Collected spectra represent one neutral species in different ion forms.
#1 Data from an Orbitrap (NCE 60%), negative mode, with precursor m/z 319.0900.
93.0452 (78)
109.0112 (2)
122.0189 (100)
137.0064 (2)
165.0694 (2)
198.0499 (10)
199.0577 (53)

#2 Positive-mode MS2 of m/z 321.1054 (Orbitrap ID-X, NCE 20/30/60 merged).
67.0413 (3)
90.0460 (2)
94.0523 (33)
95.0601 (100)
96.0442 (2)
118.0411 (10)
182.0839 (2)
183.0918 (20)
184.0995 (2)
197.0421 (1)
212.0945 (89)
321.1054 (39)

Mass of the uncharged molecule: 320.0973 from 319.0900 as [M-H]-, 320.0981 from 321.1054 as [M+H]+.
Question: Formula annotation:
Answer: C19H16N2OS
Question: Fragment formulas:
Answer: from the [M+H]+ precursor, 212.0945 C13H12N2O+; 183.0918 C12H11N2+; 118.0411 C8H6O+; 95.0601 C5H7N2+; 94.0523 C5H6N2+
Question: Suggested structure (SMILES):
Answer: O=C(Nc1ccncc1)C(Sc1ccccc1)c1ccccc1
